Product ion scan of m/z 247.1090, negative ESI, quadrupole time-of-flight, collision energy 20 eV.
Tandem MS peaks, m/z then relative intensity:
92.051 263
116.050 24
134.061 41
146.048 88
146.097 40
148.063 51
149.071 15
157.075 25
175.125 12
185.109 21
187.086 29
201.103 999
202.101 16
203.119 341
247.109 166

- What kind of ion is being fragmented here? [M-H]-
- Identify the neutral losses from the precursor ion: CO2 (carbon dioxide) to 203.119, CH2O2 (formic acid (or H2O + CO)) to 201.103
- Which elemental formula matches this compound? C13H16N2O3
- Elucidated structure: Cc1cncc(C(=O)N(CC(=O)O)CC2CC2)c1
